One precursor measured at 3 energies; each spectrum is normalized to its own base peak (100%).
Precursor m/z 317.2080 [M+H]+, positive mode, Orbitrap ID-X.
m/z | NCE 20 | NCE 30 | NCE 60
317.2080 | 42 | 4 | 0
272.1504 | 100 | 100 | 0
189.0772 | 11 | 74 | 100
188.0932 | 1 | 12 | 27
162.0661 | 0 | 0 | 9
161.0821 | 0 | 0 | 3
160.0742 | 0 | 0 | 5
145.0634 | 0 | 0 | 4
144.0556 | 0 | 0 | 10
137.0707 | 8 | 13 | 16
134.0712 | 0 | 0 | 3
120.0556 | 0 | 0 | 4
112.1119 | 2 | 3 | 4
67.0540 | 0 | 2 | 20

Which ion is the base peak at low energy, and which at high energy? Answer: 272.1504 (C14H18N5O+) and 189.0772 (C9H9N4O+), respectively.
Best-fit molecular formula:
C16H24N6O
Proposed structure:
Cc1nn(C)c(-n2cccn2)c1C(=O)NC1CCCC1N(C)C
